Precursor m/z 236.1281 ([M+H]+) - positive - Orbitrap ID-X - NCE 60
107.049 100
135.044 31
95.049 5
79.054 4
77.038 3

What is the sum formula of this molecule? C13H17NO3
Assign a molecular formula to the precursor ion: C13H18NO3+
Which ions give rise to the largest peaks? 135.044 C8H7O2+; 107.049 C7H7O+; 95.049 C6H7O+
Which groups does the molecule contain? carboxylic acid; tertiary amine; benzene ring; morpholine
Inferred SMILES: CC1CN(Cc2ccc(C(=O)O)cc2)CCO1
Identity: 4-[(2-methylmorpholin-4-yl)methyl]benzoic acid
